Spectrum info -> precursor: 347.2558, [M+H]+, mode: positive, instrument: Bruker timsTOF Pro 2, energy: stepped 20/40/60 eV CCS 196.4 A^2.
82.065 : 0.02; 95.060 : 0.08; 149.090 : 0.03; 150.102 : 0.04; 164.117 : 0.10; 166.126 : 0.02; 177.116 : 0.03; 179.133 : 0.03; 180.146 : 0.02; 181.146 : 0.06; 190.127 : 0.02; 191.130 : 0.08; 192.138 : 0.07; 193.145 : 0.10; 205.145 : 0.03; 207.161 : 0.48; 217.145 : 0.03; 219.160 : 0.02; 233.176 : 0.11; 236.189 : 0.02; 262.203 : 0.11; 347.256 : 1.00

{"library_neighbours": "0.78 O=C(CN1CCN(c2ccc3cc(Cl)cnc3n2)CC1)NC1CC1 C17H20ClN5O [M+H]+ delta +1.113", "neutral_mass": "346.2481", "formula": "C18H30N6O", "fragments": "262.203 C14H24N5+, 233.176 C13H21N4+, 207.161 C11H19N4+, 193.145 C10H17N4+, 164.117 C9H14N3+", "groups": "amide, tertiary amine, piperazine, pyrimidine", "smiles": "C=CCNC(=O)CN1CCN(c2cc(C(C)C)nc(N(C)C)n2)CC1", "name": "2-{4-[2-(dimethylamino)-6-(propan-2-yl)pyrimidin-4-yl]piperazin-1-yl}-N-(prop-2-en-1-yl)acetamide"}
